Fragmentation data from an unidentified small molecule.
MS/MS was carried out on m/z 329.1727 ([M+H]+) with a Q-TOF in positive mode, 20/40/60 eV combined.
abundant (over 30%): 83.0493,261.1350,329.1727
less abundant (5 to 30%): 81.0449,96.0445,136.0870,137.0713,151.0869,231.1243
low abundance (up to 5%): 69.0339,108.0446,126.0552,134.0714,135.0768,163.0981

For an [M+H]+ ion, the uncharged species has mass 329.1727 - 1.0073 = 328.1654 Da.
Candidate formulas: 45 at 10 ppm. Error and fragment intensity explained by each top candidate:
C16H20N6O2 +2.0 ppm, 100%
C16H28N2OS2 +3.4 ppm, 97%
C11H21ClN10 +4.6 ppm, 99%
C15H24N2O6 +6.1 ppm, 100%
Explained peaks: C16H20N6O2 ties C15H24N2O6. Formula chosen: C16H20N6O2 (+2.0 ppm, RDBE 10).
So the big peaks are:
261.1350 C13H17N4O2+, loss of C3H4N2
231.1243 C12H15N4O+, loss of C4H6N2O
163.0981 C8H11N4+, loss of C8H10N2O2
151.0869 C8H11N2O+, loss of C8H10N4O
137.0713 C7H9N2O+, loss of C9H12N4O
83.0493 C5H7O+, loss of C11H14N6O
81.0449 C4H5N2+, loss of C12H16N4O2
Our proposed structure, CCc1nn(C)cc1-c1nnc(C2OCCC2Cn2cccn2)o1, matches the formula C16H20N6O2.
